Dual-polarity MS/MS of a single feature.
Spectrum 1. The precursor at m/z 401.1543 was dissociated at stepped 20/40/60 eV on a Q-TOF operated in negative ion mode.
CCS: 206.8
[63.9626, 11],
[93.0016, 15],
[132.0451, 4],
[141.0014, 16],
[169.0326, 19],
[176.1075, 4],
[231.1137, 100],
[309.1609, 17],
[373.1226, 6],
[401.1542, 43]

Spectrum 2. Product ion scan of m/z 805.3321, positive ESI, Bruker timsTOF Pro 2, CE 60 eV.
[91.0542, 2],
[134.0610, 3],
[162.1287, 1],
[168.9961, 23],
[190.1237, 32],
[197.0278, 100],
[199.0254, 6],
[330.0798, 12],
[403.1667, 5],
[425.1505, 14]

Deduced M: 402.1616 from 401.1543 as [M-H]-, 402.1624 from 805.3321 as [2M+H]+.
formula	C21H26N2O4S
fragments	from the [2M+H]+ precursor, 330.0798 C17H16NO4S+, 197.0278 C9H9O3S+, 190.1237 C12H16NO+, 168.9961 C7H5O3S+
smiles	CCS(=O)(=O)c1ccccc1C(=O)NCc1ccc(C(=O)NC(C)CC)cc1
